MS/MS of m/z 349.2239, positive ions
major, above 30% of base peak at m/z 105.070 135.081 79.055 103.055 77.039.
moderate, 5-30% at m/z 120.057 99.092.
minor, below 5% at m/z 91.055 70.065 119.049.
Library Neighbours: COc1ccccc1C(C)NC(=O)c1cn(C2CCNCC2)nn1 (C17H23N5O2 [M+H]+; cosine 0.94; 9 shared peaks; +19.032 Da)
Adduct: [M+H]+
Neutral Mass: 348.2161
Candidate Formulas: C18H28N4O3 (+1.4 ppm), C13H29ClN8O (+3.8 ppm), C18H31ClF2N2 (+6.4 ppm), C13H26F2N8O (-9.0 ppm); 21 CHNOPSFCl formulas within 10 ppm
Formula: C18H28N4O3
Rdbe: 7
Groups: amide, imide, methoxy, tertiary amine, urea, benzene ring, piperazine
Smiles: CNC(=O)NC(=O)CCN1CCN(C(C)c2ccccc2OC)CC1
Instrument: Bruker timsTOF Pro 2
Collision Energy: 60 eV
Ccs: 185.1
